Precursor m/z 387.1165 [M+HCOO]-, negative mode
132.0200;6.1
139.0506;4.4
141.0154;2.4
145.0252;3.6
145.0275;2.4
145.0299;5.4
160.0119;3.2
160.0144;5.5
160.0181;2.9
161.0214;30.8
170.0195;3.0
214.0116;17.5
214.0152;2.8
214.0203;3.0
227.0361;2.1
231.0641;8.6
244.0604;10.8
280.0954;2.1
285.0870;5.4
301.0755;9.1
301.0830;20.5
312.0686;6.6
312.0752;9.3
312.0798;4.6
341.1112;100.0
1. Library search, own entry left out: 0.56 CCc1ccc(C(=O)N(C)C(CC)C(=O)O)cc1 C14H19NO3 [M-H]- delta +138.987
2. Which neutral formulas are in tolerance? C14H14N8O3 (-1.7 ppm), C16H17F3N2O3 (-2.4 ppm), C8H19ClF4N6O2 (-3.3 ppm), C15H23N2O3PS (+4.7 ppm); 78 CHNOPSFCl formulas within 10 ppm
3. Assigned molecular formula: C16H17F3N2O3
4. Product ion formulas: 341.1112 C16H16F3N2O3-, 231.0641 C11H10F3O2-, 161.0214 C7H4F3O-, 160.0144 C7H3F3O-, 132.0200 C6H3F3-
5. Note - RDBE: 8
6. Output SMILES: C=CCOc1ccc(C(F)(F)F)cc1C(=O)NC1CCC(=O)NC1
7. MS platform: Bruker timsTOF Pro 2
8. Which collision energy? 20/40/60 eV combined
9. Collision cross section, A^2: 183.6
